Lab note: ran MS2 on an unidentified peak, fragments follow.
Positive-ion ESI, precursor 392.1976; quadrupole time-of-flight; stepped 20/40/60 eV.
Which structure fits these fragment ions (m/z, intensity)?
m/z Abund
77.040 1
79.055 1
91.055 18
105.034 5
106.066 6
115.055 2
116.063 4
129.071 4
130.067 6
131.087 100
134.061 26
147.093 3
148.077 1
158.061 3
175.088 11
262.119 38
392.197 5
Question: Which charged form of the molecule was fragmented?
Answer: [M+H]+
Question: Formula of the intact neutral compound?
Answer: C23H25N3O3
Question: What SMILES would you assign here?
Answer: Cc1noc(-c2ccccc2)c1NC(=O)N(CCO)C1CCCc2ccccc21
